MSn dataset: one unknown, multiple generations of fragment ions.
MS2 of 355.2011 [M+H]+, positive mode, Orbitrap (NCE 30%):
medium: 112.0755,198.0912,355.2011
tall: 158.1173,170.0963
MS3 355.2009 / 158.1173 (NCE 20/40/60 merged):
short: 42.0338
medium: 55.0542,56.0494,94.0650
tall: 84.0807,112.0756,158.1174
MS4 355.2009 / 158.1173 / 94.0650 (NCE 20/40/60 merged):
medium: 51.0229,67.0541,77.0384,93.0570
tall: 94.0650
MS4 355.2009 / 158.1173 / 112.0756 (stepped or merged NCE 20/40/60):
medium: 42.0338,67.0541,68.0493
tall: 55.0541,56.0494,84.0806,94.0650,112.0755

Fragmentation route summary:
C21H27N2O3+, minus C13H11NO gives C8H16NO2+, minus C2H8O2 gives C6H8N+
C21H27N2O3+, minus C13H11NO gives C8H16NO2+, minus C2H6O gives C6H10NO+
FORMULA: C21H26N2O3
NAME: ETHYL 1-{2-[1-(4-METHYLPHENYL)-1H-PYRROL-2-YL]ACETYL}PIPERIDINE-4-CARBOXYLATE
SMILES: n1(-c2ccc(C)cc2)cccc1CC(=O)N1CCC(C(=O)OCC)CC1
